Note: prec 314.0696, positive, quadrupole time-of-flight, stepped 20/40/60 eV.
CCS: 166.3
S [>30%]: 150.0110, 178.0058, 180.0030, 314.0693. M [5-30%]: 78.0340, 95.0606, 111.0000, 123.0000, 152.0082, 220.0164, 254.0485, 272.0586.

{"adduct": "[M+H]+", "neutral_mass": "313.0618", "precursor_ion": "C16H13ClN3O2+", "fragments": "178.0058 C9H5ClNO+, 150.0110 C8H5ClN+, 111.0000 C6H4Cl+, 95.0606 C5H7N2+, 78.0340 C5H4N+", "formula": "C16H12ClN3O2", "rdbe": "12", "groups": "amide; benzene ring; pyridine; aryl chloride", "smiles": "Cc1onc(-c2ccccc2Cl)c1C(=O)Nc1ccccn1"}
